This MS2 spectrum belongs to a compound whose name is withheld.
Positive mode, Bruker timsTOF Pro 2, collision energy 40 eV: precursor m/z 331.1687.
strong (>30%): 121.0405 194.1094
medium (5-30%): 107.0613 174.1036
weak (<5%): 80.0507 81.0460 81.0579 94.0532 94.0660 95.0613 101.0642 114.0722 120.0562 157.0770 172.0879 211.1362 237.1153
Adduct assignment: [M+H]+. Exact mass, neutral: 330.1604. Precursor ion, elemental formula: C16H20FN6O+. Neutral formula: C16H19FN6O. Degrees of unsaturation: 10. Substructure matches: tertiary amine, urea, pyridine, pyrrolidine, pyrimidine. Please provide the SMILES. c1ncccc1NC(=O)NCC1CC(F)CN1Cc1ncccn1. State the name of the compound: 3-{[(2S,4S)-4-fluoro-1-[(pyrimidin-2-yl)methyl]pyrrolidin-2-yl]methyl}-1-(pyridin-3-yl)urea.
